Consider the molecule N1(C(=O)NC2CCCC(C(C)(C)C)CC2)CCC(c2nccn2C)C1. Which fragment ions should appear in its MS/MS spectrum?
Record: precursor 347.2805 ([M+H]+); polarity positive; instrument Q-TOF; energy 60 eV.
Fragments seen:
strong (>30%): 95.0610 123.0923 135.0922
medium (5-30%): 83.0613 107.0609 109.0766 119.0608 120.0685 121.0764 122.0841 133.0766 152.1189 178.0983
weak (<5%): 70.0659 81.0454
CCS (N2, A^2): 195.1
